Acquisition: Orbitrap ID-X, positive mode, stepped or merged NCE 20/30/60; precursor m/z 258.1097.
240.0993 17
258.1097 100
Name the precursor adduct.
[M+Na]+
Formulas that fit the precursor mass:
C13H17NO3 (-1.5 ppm), C8H18ClN5O (+2.1 ppm), C6H17N7OS (-4.5 ppm); 5 CHNOPSFCl formulas within 5 ppm
Best-fit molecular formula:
C13H17NO3
Functional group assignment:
carboxylic acid, pyridine
Assigned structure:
C1(C(C)C)CCc2[nH]c(=O)c(C(=O)O)cc2C1
